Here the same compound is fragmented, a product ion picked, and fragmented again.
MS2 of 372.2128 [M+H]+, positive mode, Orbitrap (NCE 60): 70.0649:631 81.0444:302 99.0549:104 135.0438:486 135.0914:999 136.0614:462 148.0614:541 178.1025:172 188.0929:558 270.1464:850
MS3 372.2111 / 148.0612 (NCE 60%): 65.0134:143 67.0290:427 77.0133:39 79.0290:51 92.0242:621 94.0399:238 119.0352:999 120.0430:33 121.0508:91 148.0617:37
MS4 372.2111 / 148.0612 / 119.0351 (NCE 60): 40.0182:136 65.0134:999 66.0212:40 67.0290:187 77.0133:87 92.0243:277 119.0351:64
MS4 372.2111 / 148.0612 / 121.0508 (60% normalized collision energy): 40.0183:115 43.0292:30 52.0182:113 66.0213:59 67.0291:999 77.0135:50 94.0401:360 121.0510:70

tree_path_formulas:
C18H26N7O2+, minus C12H20N2O2 gives C6H6N5+, minus CH3N gives C5H3N4+
C18H26N7O2+, minus C12H20N2O2 gives C6H6N5+, minus CHN gives C5H5N4+
1. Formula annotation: C18H25N7O2
2. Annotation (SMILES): CC(CO)(CO)Cn1cnc2c(N3CCCC(c4ccn[nH]4)C3)ncnc21
